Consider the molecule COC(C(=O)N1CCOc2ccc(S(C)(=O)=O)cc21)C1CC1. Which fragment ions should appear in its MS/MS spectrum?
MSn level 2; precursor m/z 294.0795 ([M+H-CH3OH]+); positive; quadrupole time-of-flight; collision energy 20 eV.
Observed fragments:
**s > 30 %** 215.0946 [C13H13NO2+]; 294.0807 [C14H16NO4S+]
**m 5–30 %** 101.0424; 166.0622; 187.0636 [C11H9NO2+]; 187.1001 [C12H13NO+]; 200.0713 [C12H10NO2+]; 252.0331 [C11H10NO4S+]; 266.0494 [C12H12NO4S+]; 266.0854 [C13H16NO3S+]
**w ≤ 5 %** 186.0925 [C12H12NO+]; 214.0870 [C13H12NO2+]
Ion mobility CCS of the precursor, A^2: 163.7
